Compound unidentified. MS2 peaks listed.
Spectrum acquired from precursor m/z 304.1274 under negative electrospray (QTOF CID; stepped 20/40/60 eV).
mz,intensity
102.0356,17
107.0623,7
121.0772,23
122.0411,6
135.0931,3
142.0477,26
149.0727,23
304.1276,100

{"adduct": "[M-H]-", "neutral_mass": "305.1340", "fragments": "149.0727 C8H9N2O-; 142.0477 C7H6F2N-; 135.0931 C8H11N2-; 122.0411 C7H5FN-; 121.0772 C7H9N2-", "formula": "C16H17F2N3O", "rdbe": "9", "smiles": "c1ccc(NC(=O)C2CCc3cnc(C)n3C2)cc1C(F)F"}
